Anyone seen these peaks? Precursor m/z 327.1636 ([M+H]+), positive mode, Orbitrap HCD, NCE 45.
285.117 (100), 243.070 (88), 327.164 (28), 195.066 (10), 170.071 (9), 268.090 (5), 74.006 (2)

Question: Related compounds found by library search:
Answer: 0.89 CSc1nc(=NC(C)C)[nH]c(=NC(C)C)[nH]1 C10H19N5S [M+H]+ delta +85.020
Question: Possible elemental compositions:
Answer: C18H22N4S (-0.6 ppm), C19H28Cl2 (-1.5 ppm), C20H23ClN2 (+4.1 ppm); 19 CHNOPSFCl formulas within 5 ppm
Question: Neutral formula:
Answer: C18H22N4S
Question: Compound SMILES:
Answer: CCCN(CCC)c1nc(SC)nc(-c2ccccc2)c1C#N
